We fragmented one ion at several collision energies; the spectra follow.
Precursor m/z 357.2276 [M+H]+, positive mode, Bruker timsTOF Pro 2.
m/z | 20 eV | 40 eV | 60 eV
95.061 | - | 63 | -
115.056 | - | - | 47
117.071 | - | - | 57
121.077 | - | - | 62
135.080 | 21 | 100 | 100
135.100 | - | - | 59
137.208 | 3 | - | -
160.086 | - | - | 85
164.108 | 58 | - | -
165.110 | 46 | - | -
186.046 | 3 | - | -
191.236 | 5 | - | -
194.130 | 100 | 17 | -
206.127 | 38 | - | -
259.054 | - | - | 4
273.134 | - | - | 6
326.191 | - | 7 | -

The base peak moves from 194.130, C10H16N3O+, at the lowest energy to 135.080, C9H11O+, at the highest.
Fragmentation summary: 206.127 C11H16N3O+; 194.130 C10H16N3O+; 164.108 C10H14NO+; 135.080 C9H11O+; 121.077 C7H9N2+; 117.071 C9H9+; 115.056 C9H7+; 95.061 C5H7N2+
Which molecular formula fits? C20H28N4O2
Candidate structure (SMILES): CC(NCC1CCC(=O)N(C)C1c1cnn(C)c1)c1cccc(CO)c1
